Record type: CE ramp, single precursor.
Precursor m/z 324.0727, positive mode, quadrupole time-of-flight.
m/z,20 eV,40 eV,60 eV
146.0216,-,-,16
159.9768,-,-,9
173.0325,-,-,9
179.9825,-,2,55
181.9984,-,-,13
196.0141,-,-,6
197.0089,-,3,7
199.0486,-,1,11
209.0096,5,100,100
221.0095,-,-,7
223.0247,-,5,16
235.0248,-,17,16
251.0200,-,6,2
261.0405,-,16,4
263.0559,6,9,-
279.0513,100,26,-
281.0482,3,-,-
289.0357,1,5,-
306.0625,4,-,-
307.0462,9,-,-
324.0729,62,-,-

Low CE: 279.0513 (C11H11ClF3N2O+) most intense. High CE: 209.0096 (C7H5ClF3N2+) most intense.
1. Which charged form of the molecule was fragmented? [M+H]+
2. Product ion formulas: 279.0513 C11H11ClF3N2O+, 261.0405 C11H9ClF3N2+, 235.0248 C9H7ClF3N2+, 223.0247 C8H7ClF3N2+, 209.0096 C7H5ClF3N2+, 199.0486 C9H6F3N2+, 181.9984 C6H4ClF3N+, 179.9825 C6H2ClF3N+
3. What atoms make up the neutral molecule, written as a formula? C12H13ClF3N3O2
4. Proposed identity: 1-[3-chloro-5-(trifluoromethyl)pyridin-2-yl]-3-hydroxypiperidine-3-carboxamide
5. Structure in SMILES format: NC(=O)C1(O)CCCN(c2ncc(C(F)(F)F)cc2Cl)C1
